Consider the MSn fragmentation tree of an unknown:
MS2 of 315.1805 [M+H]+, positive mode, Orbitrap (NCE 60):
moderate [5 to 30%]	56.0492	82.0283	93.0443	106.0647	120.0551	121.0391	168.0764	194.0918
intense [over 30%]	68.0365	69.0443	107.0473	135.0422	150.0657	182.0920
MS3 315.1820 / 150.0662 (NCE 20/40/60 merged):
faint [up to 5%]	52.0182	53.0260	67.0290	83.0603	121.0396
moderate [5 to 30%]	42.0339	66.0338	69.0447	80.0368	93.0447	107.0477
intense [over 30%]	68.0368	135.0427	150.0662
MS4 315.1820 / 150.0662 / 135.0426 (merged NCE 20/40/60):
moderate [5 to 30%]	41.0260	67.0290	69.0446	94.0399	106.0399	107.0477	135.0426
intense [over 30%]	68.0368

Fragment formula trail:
C17H23N4O2+, minus C10H15NO gives C7H8N3O+, minus CH3 gives C6H5N3O+
Assigned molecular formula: C17H22N4O2
Annotation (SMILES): COCc1nc(OC)cc(N2CC(C)(C)C2c2cccnc2)n1
